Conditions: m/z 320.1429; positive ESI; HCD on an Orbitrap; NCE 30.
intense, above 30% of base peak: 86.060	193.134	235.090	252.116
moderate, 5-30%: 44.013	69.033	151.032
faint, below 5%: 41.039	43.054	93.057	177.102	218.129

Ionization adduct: [M+H]+. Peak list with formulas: 252.116 C12H18N3OS+, 235.090 C12H15N2OS+, 193.134 C11H17N2O+, 86.060 C4H8NO+, 69.033 C4H5O+. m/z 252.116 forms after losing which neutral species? C4H4O. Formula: C16H21N3O2S. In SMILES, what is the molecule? CC(C)CC(=O)Nc1ccc(NC(=S)NC(=O)C2CC2)cc1.
